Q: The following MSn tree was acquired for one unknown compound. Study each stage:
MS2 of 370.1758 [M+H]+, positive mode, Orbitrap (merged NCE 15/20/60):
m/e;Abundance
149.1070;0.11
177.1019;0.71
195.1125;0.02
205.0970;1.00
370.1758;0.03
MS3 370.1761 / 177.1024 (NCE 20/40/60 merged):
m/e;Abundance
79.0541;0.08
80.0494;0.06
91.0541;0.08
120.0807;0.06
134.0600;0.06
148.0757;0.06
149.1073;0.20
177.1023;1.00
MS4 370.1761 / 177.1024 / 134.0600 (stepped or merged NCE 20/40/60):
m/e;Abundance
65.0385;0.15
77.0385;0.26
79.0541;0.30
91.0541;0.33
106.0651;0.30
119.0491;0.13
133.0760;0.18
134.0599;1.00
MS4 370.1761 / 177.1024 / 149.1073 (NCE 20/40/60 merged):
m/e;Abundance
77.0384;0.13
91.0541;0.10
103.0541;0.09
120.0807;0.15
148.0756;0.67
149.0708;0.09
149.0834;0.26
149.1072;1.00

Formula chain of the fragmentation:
C20H24N3O4+, minus C10H11NO3 gives C10H13N2O+, minus C2H5N gives C8H8NO+
C20H24N3O4+, minus C10H11NO3 gives C10H13N2O+, minus CO gives C9H13N2+
FORMULA	C20H23N3O4
SMILES	c1c2c(nn(CC(=O)NC(Cc3ccccc3)C(=O)O)c1=O)CCCCC2
